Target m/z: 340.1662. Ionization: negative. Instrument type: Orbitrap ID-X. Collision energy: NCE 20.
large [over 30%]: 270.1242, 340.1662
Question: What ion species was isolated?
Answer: [M-H]-
Question: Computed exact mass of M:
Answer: 341.1739
Question: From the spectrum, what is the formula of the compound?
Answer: C19H23N3O3
Question: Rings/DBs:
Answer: 10
Question: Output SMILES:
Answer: CCCC(=O)N1CCCC(C(=O)Nc2cccc3c(=O)[nH]ccc23)C1
